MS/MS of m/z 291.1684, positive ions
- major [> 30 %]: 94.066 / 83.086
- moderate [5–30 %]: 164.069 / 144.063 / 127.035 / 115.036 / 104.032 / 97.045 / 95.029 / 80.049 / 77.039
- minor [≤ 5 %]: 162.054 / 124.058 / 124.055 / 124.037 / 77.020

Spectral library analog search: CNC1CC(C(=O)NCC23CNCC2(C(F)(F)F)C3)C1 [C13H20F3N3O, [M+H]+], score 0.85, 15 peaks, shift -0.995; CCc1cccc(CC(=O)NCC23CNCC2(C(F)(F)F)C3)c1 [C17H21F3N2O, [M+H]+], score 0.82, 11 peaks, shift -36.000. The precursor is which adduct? [M+H]+. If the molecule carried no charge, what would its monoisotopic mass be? 290.1606. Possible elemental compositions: C14H21F3N2O (+1.8 ppm), C12H26N4S2 (+4.3 ppm), C17H20F2N2 (+5.8 ppm); 15 CHNOPSFCl formulas within 10 ppm. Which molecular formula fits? C14H21F3N2O. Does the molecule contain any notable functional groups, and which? amide; secondary amine; piperidine; pyrrolidine; trifluoromethyl. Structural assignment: CC1(C(=O)NCC23CNCC2(C(F)(F)F)C3)CCCC1. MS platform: Bruker timsTOF Pro 2. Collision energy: 60 eV. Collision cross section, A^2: 162.3.
